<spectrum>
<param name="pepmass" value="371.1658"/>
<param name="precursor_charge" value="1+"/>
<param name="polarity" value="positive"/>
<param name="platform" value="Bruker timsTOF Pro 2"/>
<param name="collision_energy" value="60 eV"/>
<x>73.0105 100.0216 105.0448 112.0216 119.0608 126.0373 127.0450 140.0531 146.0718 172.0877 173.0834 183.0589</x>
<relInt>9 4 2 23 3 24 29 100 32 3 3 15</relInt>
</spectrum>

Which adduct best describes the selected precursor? [M+H]+
What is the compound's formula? C18H22N6OS
Assigned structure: Cc1cnc(C(C)CNC(=O)N2CCN(c3ncccc3C#N)CC2)s1
What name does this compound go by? 4-(3-cyanopyridin-2-yl)-N-[2-(5-methyl-1,3-thiazol-2-yl)propyl]piperazine-1-carboxamide
